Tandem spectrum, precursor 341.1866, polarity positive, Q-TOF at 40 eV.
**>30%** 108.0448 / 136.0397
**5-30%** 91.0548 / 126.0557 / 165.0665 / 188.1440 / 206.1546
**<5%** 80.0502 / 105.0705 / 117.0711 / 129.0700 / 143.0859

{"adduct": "[M+H]+", "formula": "C20H24N2O3", "precursor_ion": "C20H25N2O3+", "fragments": "206.1546 C13H20NO+; 188.1440 C13H18N+; 165.0665 C8H9N2O2+; 143.0859 C11H11+; 136.0397 C7H6NO2+; 129.0700 C10H9+; 108.0448 C6H6NO+; 91.0548 C7H7+", "smiles": "Cc1cc(O)nc(C(=O)N2CCC(CO)(Cc3ccccc3)CC2)c1"}
